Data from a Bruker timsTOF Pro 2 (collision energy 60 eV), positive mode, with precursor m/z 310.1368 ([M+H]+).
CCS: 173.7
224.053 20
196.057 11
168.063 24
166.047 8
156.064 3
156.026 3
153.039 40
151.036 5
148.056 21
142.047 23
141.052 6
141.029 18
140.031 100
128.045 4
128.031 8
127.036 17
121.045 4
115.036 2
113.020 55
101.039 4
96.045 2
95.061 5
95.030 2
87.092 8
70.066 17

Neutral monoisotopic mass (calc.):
309.1289
MolecularFormula:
C15H17F2N3O2
Q: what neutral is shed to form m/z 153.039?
C7H13N2O2
Identify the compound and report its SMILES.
NC1CCN(C(=O)C2CCN(c3ccc(F)c(F)c3)C2=O)C1
